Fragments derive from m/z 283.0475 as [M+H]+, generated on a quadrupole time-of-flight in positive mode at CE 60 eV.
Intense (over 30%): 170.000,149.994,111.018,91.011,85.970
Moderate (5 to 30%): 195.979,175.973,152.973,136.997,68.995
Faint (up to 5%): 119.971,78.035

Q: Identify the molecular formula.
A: C8H9F3N4O2S
Q: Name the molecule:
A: 3-[(1s,3s)-3-hydroxycyclobutyl]-1-[5-(trifluoromethyl)-1,3,4-thiadiazol-2-yl]urea
Q: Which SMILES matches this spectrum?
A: O=C(Nc1nnc(C(F)(F)F)s1)NC1CC(O)C1
